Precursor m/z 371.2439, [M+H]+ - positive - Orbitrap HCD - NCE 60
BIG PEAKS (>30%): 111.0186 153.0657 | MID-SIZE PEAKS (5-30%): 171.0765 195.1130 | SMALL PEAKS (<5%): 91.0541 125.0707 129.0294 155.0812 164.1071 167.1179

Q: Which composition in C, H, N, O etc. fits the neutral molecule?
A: C21H30N4O2
Q: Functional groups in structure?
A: amide, tertiary amine, benzene ring, piperazine, pyrazole
Q: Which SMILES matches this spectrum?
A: c1cccc(CN2CCN(C(=O)c3cn(CCC)nc3OCCC)CC2)c1
